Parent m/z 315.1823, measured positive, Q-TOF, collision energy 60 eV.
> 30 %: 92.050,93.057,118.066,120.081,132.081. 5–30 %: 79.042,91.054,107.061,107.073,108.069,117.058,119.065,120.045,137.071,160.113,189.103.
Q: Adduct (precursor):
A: [M+H]+
Q: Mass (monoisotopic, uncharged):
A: 314.1743
Q: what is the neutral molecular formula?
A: C17H22N4O2
Q: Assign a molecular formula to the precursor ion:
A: C17H23N4O2+
Q: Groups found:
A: amide, pyridine, pyrazole
Q: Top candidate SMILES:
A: CCn1cc(OC2CCCC2NC(=O)c2ccncc2C)cn1
